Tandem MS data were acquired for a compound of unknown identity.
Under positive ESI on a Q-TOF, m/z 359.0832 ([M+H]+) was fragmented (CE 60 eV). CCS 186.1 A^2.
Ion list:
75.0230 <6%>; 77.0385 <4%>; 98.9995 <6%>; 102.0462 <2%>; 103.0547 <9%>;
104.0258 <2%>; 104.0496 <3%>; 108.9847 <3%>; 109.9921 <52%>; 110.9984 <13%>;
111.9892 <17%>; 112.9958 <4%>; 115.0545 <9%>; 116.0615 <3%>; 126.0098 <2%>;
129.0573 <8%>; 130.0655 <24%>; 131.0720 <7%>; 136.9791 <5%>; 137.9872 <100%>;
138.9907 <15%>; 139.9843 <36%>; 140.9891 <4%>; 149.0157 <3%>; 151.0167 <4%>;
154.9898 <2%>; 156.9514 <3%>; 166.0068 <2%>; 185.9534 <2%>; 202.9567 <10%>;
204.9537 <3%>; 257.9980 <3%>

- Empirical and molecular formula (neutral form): C15H19ClN2O4S
- Can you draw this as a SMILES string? C1CC1NS(=O)(=O)c1cc(C(=O)NCC2CCCO2)ccc1Cl
- Name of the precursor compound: 4-chloro-3-(cyclopropylsulfamoyl)-N-[(oxolan-2-yl)methyl]benzamide
